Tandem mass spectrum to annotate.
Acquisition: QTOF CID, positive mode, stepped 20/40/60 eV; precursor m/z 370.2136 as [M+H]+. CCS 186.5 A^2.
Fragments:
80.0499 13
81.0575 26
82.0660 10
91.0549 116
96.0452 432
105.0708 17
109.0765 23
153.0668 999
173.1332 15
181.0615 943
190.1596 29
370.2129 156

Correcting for [M+H]+, the parent compound comes out at 370.2136 - 1.0073 = 369.2063 Da.
How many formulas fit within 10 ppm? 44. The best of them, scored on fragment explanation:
C18H28FN3O4 -0.2 ppm, 100%
C14H27N9OS +1.1 ppm, 100%
C21H27N3O3 +2.9 ppm, 100%
Candidate C21H27N3O3 preferred (+2.9 ppm, RDBE 10); candidates such as C18H28FN3O4 achieve the same coverage only with more heteroatom kinds.
Product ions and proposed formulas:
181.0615 C8H9N2O3+, loss of C13H19N
153.0668 C7H9N2O2+, loss of C14H19NO
91.0549 C7H7+, loss of C14H21N3O3
Substructures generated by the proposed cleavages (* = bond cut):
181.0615 *C(=O)Cn1c(=O)c(C)cn(C)c1=O
153.0668 *Cn1c(=O)c(C)cn(C)c1=O
Assigned: 2-(3,5-dimethyl-2,6-dioxo-1,2,3,6-tetrahydropyrimidin-1-yl)-N-[(1-phenylcyclohexyl)methyl]acetamide / C21H27N3O3 / Cc1cn(C)c(=O)n(CC(=O)NCC2(c3ccccc3)CCCCC2)c1=O
Some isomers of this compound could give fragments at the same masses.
